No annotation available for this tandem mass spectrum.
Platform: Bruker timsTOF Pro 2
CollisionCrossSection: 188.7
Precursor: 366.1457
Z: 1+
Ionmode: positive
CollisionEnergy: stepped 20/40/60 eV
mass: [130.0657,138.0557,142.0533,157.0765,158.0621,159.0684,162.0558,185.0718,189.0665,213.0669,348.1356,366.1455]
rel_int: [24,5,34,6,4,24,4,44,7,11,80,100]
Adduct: [M+H]+
Formula: C20H19N3O4
Smiles: COc1ccc(NC(=O)c2nn(-c3ccc(C)cc3)ccc2=O)c(OC)c1
